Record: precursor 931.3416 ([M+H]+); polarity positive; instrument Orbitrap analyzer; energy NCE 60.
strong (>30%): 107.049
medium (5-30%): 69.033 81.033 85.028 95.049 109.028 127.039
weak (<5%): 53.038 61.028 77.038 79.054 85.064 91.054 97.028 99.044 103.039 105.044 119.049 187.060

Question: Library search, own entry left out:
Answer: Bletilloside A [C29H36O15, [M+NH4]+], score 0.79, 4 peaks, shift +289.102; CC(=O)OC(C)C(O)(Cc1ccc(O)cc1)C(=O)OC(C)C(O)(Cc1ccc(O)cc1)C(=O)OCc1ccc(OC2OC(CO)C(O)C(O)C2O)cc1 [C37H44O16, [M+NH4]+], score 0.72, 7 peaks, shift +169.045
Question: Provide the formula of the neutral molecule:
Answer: C42H58O23
Question: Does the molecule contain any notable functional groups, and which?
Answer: ester, alcohol, glycoside, benzene ring
Question: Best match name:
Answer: Gymnoside III
Question: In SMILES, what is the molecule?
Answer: CC(=O)OCC1OC(OC(CC(=O)OCc2ccc(OC3OC(CO)C(O)C(O)C3O)cc2)(CC(C)C)C(=O)OCc2ccc(OC3OC(CO)C(O)C(O)C3O)cc2)C(O)C(O)C1O
